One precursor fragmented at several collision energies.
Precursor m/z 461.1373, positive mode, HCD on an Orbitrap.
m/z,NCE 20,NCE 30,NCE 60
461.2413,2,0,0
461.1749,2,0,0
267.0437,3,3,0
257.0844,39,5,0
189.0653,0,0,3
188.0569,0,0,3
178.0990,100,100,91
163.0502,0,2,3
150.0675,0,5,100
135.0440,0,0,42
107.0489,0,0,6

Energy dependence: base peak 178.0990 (C11H14O2+) at low CE -> 150.0675 (C9H10O2+) at high CE.
Adduct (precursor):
[M+H]+
Exercise: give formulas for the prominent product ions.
257.0844 C12H17O4S+, 178.0990 C11H14O2+, 150.0675 C9H10O2+, 135.0440 C8H7O2+
Give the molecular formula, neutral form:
C22H24N2O7S
Record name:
Apremilast
SMILES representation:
CCOc1cc(C(CS(C)(=O)=O)N2C(=O)c3cccc(NC(C)=O)c3C2=O)ccc1OC
